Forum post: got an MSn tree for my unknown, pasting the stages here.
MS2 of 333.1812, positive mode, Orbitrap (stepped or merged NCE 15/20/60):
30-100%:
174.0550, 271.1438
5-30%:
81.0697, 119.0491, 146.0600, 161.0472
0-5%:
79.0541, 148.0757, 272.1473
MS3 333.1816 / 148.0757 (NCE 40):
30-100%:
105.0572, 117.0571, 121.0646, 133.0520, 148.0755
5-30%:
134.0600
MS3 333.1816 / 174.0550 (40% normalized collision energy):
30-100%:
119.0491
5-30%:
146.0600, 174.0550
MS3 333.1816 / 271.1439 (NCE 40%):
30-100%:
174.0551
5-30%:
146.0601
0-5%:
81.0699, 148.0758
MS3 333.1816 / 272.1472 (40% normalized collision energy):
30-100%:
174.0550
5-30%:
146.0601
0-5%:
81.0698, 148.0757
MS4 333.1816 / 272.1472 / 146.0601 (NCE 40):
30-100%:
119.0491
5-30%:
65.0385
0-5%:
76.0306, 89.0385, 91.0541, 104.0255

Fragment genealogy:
C18H25N2O4+, minus C9H15NO3 gives C9H10NO+
C18H25N2O4+, minus C8H17NO2 gives C10H8NO2+
C18H25N2O4+, minus C2H6O2 gives C16H19N2O2+
{"adduct": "[M+H]+", "formula": "C18H24N2O4", "smiles": "COc1ccc2cc(C(=O)NCC3(OCCO)CCCC3)[nH]c2c1"}
